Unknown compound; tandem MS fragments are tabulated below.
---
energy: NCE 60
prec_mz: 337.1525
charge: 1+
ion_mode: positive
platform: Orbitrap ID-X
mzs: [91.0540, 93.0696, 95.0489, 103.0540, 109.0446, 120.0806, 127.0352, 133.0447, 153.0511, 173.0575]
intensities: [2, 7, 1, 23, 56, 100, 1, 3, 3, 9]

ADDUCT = [M+H]+
NEUTRAL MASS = 336.1449
PRECURSOR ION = C18H20F3N2O+
FORMULA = C18H19F3N2O
RDBE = 9
SMILES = NC(CNC(=O)CC(c1ccccc1)C(F)(F)F)c1ccccc1
